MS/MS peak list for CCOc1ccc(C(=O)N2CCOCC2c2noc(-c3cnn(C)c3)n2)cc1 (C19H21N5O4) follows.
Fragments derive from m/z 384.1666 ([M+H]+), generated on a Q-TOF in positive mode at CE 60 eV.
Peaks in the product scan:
Low abundance [≤ 5 %]: 65.039 [C5H5+]
Less abundant [5–30 %]: 149.061 [C9H9O2+]
Abundant [> 30 %]: 121.029 [C7H5O2+],93.034 [C6H5O+]
